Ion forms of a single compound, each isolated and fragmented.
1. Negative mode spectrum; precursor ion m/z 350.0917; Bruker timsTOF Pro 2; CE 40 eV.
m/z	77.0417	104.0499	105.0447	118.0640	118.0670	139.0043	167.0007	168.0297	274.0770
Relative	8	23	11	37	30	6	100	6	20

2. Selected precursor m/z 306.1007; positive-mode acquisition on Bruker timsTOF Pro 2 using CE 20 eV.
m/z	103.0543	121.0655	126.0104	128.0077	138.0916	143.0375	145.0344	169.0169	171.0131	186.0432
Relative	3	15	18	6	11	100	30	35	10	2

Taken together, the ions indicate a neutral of 305.0935 from 350.0917 as [M+HCOO]-, 305.0934 from 306.1007 as [M+H]+.
- So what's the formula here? C15H16ClN3O2
- Exercise: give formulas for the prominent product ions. from the [M+HCOO]- precursor, 274.0770 C14H13ClN3O-; 167.0007 C7H4ClN2O-; 118.0670 C8H8N-; 105.0447 C6H5N2-; 104.0499 C7H6N-
- What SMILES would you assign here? O=C(NCc1ccc(Cl)cn1)NC(CO)c1ccccc1
- What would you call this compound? 3-[(5-chloropyridin-2-yl)methyl]-1-[(1S)-2-hydroxy-1-phenylethyl]urea
